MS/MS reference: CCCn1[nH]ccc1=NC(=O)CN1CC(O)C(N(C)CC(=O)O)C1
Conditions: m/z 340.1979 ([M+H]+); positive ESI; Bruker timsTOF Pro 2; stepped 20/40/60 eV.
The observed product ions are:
DOMINANT [> 30 %]: 187.1083 [C8H15N2O3+] / 340.1986 [C15H26N5O4+]. INTERMEDIATE [5–30 %]: 80.0494 [C5H6N+] / 98.0604 [C5H8NO+] / 110.0841 [C6H10N2+] / 144.0661 [C6H10NO3+] / 169.0972 [C8H13N2O2+] / 233.1399 [C12H17N4O+].
CCS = 182.4
